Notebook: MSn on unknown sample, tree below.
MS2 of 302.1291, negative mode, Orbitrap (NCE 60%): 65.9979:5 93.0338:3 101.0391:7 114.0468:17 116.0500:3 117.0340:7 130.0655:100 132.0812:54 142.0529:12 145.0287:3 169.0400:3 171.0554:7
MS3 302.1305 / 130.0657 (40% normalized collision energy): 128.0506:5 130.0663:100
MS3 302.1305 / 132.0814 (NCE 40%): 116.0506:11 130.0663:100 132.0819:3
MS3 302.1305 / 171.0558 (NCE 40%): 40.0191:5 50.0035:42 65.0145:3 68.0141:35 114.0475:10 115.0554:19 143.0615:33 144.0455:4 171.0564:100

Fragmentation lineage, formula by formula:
C19H16N3O-, minus C10H8N2O gives C9H8N-
C19H16N3O-, minus C10H6N2O gives C9H10N-
C19H16N3O-, minus C9H9N gives C10H7N2O-
Question: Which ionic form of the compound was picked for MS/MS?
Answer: [M-H]-
Question: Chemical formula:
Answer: C19H17N3O
Question: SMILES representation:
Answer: CC1CN(C(=O)c2cn[nH]c2-c2ccccc2)c2ccccc21
